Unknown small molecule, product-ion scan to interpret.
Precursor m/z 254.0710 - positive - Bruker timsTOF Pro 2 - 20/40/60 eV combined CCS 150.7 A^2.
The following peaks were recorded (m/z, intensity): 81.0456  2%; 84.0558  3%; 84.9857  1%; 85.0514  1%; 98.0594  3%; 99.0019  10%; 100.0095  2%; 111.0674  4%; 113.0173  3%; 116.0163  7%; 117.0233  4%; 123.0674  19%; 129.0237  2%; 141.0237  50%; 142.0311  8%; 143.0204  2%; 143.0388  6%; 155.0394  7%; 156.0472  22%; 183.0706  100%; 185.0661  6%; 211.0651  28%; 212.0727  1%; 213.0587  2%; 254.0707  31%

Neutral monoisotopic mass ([M+H-NH3]+): 254.0710 + 16.0193 = 270.0903 Da
Exam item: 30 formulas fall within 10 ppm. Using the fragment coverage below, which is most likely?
C9H14N6O2S +1.4 ppm, 97%
C7H16FN4O4P +3.5 ppm, 95%
C7H19N4O3PS -4.7 ppm, 97%
C8H19ClN4O2S -5.4 ppm, 97%
Result: C9H14N6O2S (+1.4 ppm, RDBE 6). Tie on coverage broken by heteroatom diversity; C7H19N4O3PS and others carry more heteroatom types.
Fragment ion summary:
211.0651 C8H11N4OS+, loss of isocyanic acid (CHNO)
183.0706 C7H11N4S+, loss of C2HNO2
155.0394 C5H7N4S+, loss of C4H5NO2
141.0237 C4H5N4S+, loss of C5H7NO2
123.0674 C5H7N4+, loss of C4H5NO2S
116.0163 C4H6NOS+, loss of C5H6N4O
99.0019 C3H3N2S+, loss of C6H9N3O2
Each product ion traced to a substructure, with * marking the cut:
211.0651 *C(=O)C(C)Sc1nnc(N)n1CC=C
183.0706 *C(C)Sc1nnc(N)n1CC=C
155.0394 *Sc1nnc(N)n1CC=C
141.0237 *C(C)Sc1nnc(N)n1*
Hence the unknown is C=CCn1c(N)nnc1SC(C)C(=O)NC(N)=O, corresponding to C9H14N6O2S.
